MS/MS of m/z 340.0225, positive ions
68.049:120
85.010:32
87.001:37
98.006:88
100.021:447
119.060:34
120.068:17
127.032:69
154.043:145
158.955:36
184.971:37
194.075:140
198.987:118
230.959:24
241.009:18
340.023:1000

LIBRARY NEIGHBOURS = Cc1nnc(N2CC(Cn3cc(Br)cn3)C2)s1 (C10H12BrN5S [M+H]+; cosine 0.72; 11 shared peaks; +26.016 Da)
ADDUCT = [M+H]+
NEUTRAL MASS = 339.0153
FORMULA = C12H14BrN5S
SMILES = Brc1cnn(CC2CN(c3nc(C4CC4)ns3)C2)c1
INSTRUMENT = Orbitrap ID-X
COLLISION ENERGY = NCE 20/45/60 merged
